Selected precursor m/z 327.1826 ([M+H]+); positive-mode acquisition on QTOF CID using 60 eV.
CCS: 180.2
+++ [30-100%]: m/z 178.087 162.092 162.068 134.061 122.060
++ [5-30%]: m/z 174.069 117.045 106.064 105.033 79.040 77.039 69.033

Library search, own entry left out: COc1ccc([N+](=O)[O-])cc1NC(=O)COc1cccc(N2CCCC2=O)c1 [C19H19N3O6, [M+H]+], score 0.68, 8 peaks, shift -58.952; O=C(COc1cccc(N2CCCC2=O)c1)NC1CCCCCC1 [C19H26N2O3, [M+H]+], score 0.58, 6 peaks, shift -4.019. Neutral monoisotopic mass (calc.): 326.1743. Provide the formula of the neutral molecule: C18H22N4O2. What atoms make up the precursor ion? C18H23N4O2+. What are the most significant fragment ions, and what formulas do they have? 162.068 C8H8N3O+; 134.061 C8H8NO+; 122.060 C7H8NO+. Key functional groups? amide, benzene ring. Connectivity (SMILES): O=C(COc1cccc(-n2cncn2)c1)N(C1CCCC1)C1CC1. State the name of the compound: N-cyclopentyl-N-cyclopropyl-2-[3-(1H-1,2,4-triazol-1-yl)phenoxy]acetamide.
